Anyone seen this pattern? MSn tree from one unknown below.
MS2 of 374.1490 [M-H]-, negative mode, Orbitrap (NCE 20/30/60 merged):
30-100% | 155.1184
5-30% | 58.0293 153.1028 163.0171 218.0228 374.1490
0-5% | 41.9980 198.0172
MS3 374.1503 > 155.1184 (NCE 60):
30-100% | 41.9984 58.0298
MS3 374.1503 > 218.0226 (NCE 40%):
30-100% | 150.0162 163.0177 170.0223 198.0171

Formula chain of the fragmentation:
C17H20F4N3O2- -(C9H5F4NO)-> C8H15N2O-
- Neutral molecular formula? C17H21F4N3O2
- Structure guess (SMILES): C(C)(=O)NCC1CCN(C(=O)NCc2ccc(F)cc2C(F)(F)F)CC1
